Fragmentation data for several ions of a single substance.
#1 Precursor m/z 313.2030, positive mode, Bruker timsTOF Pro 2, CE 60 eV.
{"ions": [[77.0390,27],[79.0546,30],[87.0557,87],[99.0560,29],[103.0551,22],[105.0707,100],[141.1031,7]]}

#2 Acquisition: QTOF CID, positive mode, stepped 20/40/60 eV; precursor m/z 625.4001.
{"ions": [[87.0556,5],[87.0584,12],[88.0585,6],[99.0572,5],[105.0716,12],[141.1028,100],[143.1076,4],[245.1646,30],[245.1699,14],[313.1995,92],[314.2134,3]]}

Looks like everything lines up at 312.1957 from 313.2030 as [M+H]+; 312.1964 from 625.4001 as [2M+H]+ neutral.
1. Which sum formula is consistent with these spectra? C18H24N4O
2. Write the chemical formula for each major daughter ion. from the [M+H]+ precursor, 141.1031 C7H13N2O+; 105.0707 C8H9+; 103.0551 C8H7+; 79.0546 C6H7+; 77.0390 C6H5+
3. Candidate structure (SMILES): CC(c1ccccc1)N(CC1CC1)C(=O)NCCn1ccnc1
